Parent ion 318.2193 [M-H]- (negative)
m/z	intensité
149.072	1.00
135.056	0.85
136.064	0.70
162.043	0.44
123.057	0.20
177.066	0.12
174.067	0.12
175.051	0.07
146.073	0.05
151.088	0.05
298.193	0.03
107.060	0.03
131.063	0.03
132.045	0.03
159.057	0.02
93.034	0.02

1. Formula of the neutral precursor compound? C18H29N3O2
2. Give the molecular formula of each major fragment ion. 162.043 C8H6N2O2-, 149.072 C8H9N2O-, 136.064 C7H8N2O-, 135.056 C7H7N2O-, 123.057 C6H7N2O-
3. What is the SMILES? Cc1nc(C)c(CCC(=O)NCC2CCCCCCC2)c(=O)[nH]1
4. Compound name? N-(cyclooctylmethyl)-3-(2,4-dimethyl-6-oxo-1,6-dihydropyrimidin-5-yl)propanamide
5. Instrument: Bruker timsTOF Pro 2
6. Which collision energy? 60 eV
7. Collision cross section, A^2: 181.1
